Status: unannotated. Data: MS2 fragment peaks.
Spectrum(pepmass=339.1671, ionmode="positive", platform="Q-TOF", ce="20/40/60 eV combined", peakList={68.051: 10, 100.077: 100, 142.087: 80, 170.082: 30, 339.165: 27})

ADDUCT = [M+H]+
FORMULA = C15H22N4O5
GROUPS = amide; methoxy; pyrrolidine
SMILES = COC1CC(C(=O)N2CC(OCc3nc(C)no3)C2)N(C(C)=O)C1
